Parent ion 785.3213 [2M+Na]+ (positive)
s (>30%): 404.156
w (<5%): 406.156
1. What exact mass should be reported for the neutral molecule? 381.1664
2. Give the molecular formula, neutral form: C19H22F3N3O2
3. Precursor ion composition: C38H44F6N6NaO4+
4. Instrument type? Bruker timsTOF Pro 2
5. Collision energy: 40 eV
6. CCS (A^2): 285.1
